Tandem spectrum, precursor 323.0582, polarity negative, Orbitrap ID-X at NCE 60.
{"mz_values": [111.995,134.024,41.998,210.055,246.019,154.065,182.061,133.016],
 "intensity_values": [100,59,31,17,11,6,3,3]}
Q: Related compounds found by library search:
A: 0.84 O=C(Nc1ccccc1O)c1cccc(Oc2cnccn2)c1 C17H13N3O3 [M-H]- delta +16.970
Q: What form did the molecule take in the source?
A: [M-H]-
Q: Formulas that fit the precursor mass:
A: C13H14Cl2N6 (-0.7 ppm), C18H13ClN2O2 (-3.3 ppm), C13H10F2N4O4 (-4.7 ppm); 51 CHNOPSFCl formulas within 5 ppm
Q: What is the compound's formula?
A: C18H13ClN2O2
Q: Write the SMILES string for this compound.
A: O=C(Nc1ccc(Oc2ccccc2)cc1)c1ccnc(Cl)c1
